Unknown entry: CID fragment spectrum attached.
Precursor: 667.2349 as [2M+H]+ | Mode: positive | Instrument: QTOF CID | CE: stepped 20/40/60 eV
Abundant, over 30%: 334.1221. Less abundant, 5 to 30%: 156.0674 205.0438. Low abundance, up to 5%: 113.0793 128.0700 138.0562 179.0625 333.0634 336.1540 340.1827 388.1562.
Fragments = 334.1221 C16H20N3O3S+, 205.0438 C10H9N2OS+, 179.0625 C9H11N2S+, 138.0562 C7H8NO2+, 128.0700 C6H10NO2+
Formula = C16H19N3O3S
Rdbe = 9
Smiles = Cc1cc(C(=O)N2CCC(C(=O)O)CC2)c(C)n1-c1nccs1
Name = 1-[2,5-dimethyl-1-(1,3-thiazol-2-yl)-1H-pyrrole-3-carbonyl]piperidine-4-carboxylic acid
